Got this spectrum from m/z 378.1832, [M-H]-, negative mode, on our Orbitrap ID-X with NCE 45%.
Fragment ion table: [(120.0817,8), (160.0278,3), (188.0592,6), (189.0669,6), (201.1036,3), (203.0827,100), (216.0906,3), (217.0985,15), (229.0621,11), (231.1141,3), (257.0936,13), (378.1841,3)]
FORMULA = C22H25N3O3
FRAGMENTS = 257.0936 C14H13N2O3-; 229.0621 C12H9N2O3-; 217.0985 C12H13N2O2-; 203.0827 C11H11N2O2-; 120.0817 C8H10N-
RDBE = 12
SMILES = CCc1ccc(NC(=O)Cn2c(C(C)C)nc3cc4c(cc32)OCCO4)cc1
